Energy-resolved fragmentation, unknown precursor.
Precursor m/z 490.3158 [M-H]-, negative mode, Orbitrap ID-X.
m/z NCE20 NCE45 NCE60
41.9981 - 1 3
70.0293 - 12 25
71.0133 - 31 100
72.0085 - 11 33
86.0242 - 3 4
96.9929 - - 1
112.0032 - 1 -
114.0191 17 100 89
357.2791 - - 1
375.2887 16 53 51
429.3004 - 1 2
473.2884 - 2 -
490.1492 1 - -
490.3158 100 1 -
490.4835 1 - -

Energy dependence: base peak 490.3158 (C28H44NO6-) at low CE -> 71.0133 (C3H3O2-) at high CE.
FRAGMENTS	375.2887 C24H39O3-; 114.0191 C4H4NO3-; 72.0085 C2H2NO2-; 71.0133 C3H3O2-; 70.0293 C3H4NO-
FORMULA	C28H45NO6
SMILES	CC(CCC(=O)O)C1CCC2C3CCC4CC(OC(=O)C(N)CC(=O)O)CCC4(C)C3CCC12C
NAME	alpha-2,3-sialyltransferase-IN-1
